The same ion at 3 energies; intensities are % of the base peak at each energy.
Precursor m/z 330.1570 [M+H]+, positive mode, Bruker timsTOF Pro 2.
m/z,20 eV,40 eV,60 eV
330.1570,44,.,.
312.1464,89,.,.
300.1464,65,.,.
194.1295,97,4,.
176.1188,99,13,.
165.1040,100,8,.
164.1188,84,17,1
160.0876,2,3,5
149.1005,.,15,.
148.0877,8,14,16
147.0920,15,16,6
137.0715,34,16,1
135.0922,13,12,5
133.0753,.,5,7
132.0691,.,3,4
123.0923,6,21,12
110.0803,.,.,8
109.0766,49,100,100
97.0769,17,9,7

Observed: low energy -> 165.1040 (C9H13N2O+) base peak; high energy -> 109.0766 (C6H9N2+) base peak.
Fragments	312.1464 C16H18N5O2+, 300.1464 C15H18N5O2+, 194.1295 C10H16N3O+, 176.1188 C10H14N3+, 165.1040 C9H13N2O+, 164.1188 C9H14N3+, 148.0877 C8H10N3+, 147.0920 C9H11N2+
Formula	C16H19N5O3
Smiles	Cc1c(C2OCCC2NCc2nc(-c3ccco3)no2)cnn1C
Name	(2R,3S)-2-(1,5-dimethyl-1H-pyrazol-4-yl)-N-{[3-(furan-2-yl)-1,2,4-oxadiazol-5-yl]methyl}oxolan-3-amine
